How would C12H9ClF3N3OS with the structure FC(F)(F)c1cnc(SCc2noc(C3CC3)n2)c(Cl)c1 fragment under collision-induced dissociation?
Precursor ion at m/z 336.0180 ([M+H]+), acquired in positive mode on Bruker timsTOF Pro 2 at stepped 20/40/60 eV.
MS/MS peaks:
68.050 16
124.064 25 C6H8N2O+
159.977 10
179.983 44 C6H2ClF3N+
181.999 11 C6H4ClF3N+
213.971 100 C6H4ClF3NS+
223.955 9 C7H2ClF3NS+
225.971 28 C7H4ClF3NS+
250.966 16
267.993 80 C8H6ClF3N3S+
268.985 15
336.019 40 C12H10ClF3N3OS+
